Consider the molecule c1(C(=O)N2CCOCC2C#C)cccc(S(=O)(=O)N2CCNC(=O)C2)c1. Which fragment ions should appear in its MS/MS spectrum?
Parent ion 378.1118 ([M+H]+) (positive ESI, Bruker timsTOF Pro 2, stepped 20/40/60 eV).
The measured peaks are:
77.039 14 C6H5+
99.055 10 C4H7N2O+
105.034 55 C7H5O+
121.029 19 C7H5O2+
168.996 53 C7H5O3S+
215.095 13
267.044 83 C11H11N2O4S+
378.112 100 C17H20N3O5S+
CCS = 182.2
